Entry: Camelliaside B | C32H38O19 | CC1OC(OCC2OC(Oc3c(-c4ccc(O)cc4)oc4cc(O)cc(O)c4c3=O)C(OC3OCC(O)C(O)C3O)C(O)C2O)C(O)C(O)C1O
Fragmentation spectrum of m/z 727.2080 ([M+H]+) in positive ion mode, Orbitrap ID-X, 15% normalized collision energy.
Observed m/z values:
intense (above 30% of base peak)	287.055 [C15H11O6+]
moderate (5-30%)	449.108 [C21H21O11+]
faint (below 5%)	225.076 [C11H13O5+], 147.065 [C6H11O4+], 129.054 [C6H9O3+], 85.028 [C4H5O2+]
